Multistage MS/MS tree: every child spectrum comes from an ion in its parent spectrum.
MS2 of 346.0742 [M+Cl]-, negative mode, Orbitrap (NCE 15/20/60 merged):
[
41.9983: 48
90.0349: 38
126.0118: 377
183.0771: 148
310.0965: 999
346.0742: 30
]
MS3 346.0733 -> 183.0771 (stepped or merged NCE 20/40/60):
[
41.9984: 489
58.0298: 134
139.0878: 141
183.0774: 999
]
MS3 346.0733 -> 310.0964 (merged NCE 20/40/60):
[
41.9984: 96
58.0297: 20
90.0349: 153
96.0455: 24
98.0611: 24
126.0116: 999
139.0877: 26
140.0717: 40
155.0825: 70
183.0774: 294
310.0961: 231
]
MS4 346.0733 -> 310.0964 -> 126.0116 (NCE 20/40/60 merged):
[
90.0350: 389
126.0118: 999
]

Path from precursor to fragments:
C14H18Cl2N3O3- -(C6H7Cl2N)-> C8H11N2O3-
C14H18Cl2N3O3- -(ClH)-> C14H17ClN3O3- -(C8H12N2O3)-> C6H5ClN-
Question: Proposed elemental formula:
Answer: C14H18ClN3O3
Question: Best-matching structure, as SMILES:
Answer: NC(=O)C1(O)CCCN(CC(=O)Nc2ccccc2Cl)C1
